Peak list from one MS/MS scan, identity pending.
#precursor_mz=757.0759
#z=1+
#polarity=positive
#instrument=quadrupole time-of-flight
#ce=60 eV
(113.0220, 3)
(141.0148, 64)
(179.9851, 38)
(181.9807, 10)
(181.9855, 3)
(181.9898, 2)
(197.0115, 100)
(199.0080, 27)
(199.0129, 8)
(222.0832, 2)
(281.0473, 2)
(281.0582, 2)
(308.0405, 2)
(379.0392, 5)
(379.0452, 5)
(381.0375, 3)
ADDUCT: [2M+H]+
FORMULA: C16H9ClF2N4O3
SMILES: NC(=O)c1ccc(NC(=O)c2noc(-c3cc(F)ccc3F)n2)cc1Cl
